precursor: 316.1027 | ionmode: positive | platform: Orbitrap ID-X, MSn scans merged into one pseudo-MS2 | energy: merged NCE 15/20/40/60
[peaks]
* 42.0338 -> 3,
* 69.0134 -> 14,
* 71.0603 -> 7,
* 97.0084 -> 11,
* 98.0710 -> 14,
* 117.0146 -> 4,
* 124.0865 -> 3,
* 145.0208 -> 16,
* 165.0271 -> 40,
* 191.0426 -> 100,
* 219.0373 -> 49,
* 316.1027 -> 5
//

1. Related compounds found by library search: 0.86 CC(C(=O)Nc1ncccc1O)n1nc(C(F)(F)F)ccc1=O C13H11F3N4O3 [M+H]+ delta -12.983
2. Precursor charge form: [M+H]+
3. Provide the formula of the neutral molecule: C12H12F3N5O2
4. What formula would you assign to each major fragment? 219.0373 C8H6F3N2O2+, 191.0426 C7H6F3N2O+, 165.0271 C5H4F3N2O+, 145.0208 C5H3F2N2O+, 124.0865 C6H10N3+, 98.0710 C4H8N3+
5. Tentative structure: CC(C(=O)Nc1cnn(C)c1)n1nc(C(F)(F)F)ccc1=O
